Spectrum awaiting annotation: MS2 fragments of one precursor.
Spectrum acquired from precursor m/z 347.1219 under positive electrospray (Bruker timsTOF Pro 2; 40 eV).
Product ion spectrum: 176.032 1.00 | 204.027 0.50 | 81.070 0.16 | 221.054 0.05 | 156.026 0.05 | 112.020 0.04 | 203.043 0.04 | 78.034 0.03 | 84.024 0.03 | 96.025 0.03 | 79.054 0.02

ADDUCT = [M+H]+
NEUTRAL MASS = 346.1140
PRECURSOR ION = C15H18F3N2O4+
FRAGMENTS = 204.027 C8H5F3NO2+, 176.032 C7H5F3NO+, 81.070 C6H9+
FORMULA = C15H17F3N2O4
RDBE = 7
GROUPS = carboxylic acid; amide; pyridine; trifluoromethyl
SMILES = O=C(NC1CCC(C(=O)O)CC1)c1ncccc1OCC(F)(F)F
